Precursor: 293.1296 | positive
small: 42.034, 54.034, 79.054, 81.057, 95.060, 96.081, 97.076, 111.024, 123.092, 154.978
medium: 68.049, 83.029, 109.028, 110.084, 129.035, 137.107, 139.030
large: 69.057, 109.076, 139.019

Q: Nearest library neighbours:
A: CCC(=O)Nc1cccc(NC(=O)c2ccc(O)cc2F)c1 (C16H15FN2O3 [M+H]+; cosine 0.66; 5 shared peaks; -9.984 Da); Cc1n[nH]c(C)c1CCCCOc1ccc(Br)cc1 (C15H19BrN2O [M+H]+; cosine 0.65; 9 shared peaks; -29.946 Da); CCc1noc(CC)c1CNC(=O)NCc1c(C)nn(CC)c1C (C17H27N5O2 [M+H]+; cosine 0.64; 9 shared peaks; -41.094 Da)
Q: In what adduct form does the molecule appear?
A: [M+H]+
Q: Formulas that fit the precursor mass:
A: C15H17FN2O3 (0.0 ppm), C11H16N8S (+1.6 ppm), C16H21O3P (-1.7 ppm), C9H18FN6O2P (+3.5 ppm), C18H16N2O2 (+3.9 ppm); 17 CHNOPSFCl formulas within 5 ppm
Q: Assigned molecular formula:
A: C15H17FN2O3
Q: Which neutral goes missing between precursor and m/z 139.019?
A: C8H14N2O
Q: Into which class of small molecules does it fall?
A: Benzene and substituted derivatives / Benzoic acids and derivatives
Q: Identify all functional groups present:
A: carboxylic acid; benzene ring; pyrazole; aryl fluoride
Q: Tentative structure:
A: c1(CCCOc2cc(C(=O)O)ccc2F)c(C)n[nH]c1C
Q: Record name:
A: Acoramidis
Q: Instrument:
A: Orbitrap ID-X
Q: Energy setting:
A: NCE 60
